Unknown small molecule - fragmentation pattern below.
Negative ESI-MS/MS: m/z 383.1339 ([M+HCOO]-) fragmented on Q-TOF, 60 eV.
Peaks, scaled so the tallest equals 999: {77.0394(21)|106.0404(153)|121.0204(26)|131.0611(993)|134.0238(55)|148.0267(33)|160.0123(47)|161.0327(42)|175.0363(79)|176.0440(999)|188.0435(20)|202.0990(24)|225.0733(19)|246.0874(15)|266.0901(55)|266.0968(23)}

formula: C16H17F3N4O
rdbe: 9
smiles: CCNC(=O)c1cccc(CNc2nc(C)cc(C(F)(F)F)n2)c1
name: N-ethyl-3-({[4-methyl-6-(trifluoromethyl)pyrimidin-2-yl]amino}methyl)benzamide
